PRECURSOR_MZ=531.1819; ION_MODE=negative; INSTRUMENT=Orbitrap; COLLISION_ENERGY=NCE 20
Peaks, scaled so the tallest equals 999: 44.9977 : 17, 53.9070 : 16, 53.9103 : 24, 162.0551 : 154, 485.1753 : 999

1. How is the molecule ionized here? [M+HCOO]-
2. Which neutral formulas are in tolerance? C26H26N6O2S (-0.2 ppm), C24H35ClO6S (-1.2 ppm), C19H32F2N2O8S (-2.2 ppm), C16H32FN6O6PS (+2.3 ppm); 161 CHNOPSFCl formulas within 5 ppm
3. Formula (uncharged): C26H26N6O2S
4. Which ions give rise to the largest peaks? 485.1753 C26H25N6O2S-
5. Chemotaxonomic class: Organoheterocyclic compounds > Diazinanes > Piperazines
6. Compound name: Olmutinib
7. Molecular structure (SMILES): C=CC(=O)Nc1cccc(Oc2nc(Nc3ccc(N4CCN(C)CC4)cc3)nc3ccsc23)c1
